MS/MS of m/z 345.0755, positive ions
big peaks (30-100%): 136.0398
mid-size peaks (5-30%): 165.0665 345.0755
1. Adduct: [M+H]+
2. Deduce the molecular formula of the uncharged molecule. C16H13ClN4O3
3. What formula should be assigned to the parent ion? C16H14ClN4O3+
4. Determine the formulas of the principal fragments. 165.0665 C8H9N2O2+; 136.0398 C7H6NO2+
5. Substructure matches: amide; benzene ring; pyridine; aryl chloride
6. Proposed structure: Clc1ccc(-c2noc(CNC(=O)c3ccc(C)[nH]c3=O)n2)cc1
7. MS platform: Bruker timsTOF Pro 2
8. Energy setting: 20 eV
9. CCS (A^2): 183.9
